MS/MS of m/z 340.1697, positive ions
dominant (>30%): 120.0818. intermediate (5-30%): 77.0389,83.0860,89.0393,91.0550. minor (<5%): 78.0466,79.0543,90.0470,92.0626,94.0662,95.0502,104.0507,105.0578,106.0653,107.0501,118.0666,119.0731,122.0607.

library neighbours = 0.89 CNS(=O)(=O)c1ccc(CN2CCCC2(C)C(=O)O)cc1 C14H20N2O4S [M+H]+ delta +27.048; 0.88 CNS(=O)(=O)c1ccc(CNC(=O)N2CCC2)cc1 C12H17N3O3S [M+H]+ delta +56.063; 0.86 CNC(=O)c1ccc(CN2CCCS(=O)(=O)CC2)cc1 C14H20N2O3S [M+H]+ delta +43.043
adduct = [M+H]+
formula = C16H25N3O3S
fragments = 120.0818 C8H10N+; 83.0860 C6H11+; 77.0389 C6H5+
diagnostic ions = 91.0550 = benzyl/tropylium; 77.0389 = phenyl
rdbe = 6
smiles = C(NC(=O)N(C)CC1CCCC1)c1ccc(S(=O)(=O)NC)cc1
instrument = Bruker timsTOF Pro 2
collision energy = 60 eV
ccs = 187.9
